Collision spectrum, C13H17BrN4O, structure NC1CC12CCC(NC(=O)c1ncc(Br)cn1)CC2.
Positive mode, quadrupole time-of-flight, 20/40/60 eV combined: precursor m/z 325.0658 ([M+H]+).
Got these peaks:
mz	Height	ion
124.1130	100	C8H14N+
156.9404	46	C4H2BrN2+
201.9618	33	C5H5BrN3O+
325.0665	32	C13H18BrN4O+
107.0863	25	C8H11+
184.9351	20	C5H2BrN2O+
280.0454	12	C12H15BrN3+
79.0551	11	C6H7+
91.0550	11	C7H7+
308.0395	9	C13H15BrN3O+
96.0814	7	C6H10N+
77.0391	5	C6H5+
81.0707	3	C6H9+
